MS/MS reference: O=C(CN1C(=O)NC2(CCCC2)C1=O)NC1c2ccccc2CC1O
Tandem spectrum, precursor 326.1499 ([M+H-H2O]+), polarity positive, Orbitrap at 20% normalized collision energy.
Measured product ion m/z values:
high, over 30% at m/z 115.0541 [C9H7+], 133.0648 [C9H9O+], 194.0924 [C9H12N3O2+], 326.1496 [C18H20N3O3+].
mid, 5 to 30% at m/z 132.0808 [C9H10N+], 185.0921.
low, up to 5% at m/z 167.0816 [C8H11N2O2+].
